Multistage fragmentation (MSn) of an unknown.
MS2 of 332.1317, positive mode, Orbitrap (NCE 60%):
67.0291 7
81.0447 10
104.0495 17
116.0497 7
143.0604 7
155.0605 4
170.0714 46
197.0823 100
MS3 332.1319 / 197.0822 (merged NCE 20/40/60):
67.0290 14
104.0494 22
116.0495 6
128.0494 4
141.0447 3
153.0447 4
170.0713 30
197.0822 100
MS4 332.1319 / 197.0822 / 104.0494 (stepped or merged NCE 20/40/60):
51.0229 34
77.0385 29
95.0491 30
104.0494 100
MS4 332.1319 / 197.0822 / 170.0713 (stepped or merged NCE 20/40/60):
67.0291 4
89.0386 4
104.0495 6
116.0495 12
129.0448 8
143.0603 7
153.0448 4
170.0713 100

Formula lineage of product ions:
C16H16F2N5O+, minus C5H7F2NO gives C11H9N4+, minus CHN gives C10H8N3+
1. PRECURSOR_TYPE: [M+H]+
2. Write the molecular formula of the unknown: C16H15F2N5O
3. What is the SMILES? c12n[nH]c(NC(=O)C3CC3C(F)F)c1c(-c1ccccc1)nn2C
